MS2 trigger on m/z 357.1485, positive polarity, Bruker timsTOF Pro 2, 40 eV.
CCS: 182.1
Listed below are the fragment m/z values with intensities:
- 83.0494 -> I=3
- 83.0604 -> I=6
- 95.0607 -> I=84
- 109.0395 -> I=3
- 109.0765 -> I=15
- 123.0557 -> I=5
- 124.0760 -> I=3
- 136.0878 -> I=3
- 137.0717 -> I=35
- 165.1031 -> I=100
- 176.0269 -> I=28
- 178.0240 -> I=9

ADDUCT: [M+H]+
FORMULA: C19H21ClN4O
NAME: (2R,3S)-N-[(6-chloroquinolin-8-yl)methyl]-2-(1-methyl-1H-pyrazol-4-yl)oxan-3-amine
SMILES: Cn1cc(C2OCCCC2NCc2cc(Cl)cc3cccnc23)cn1
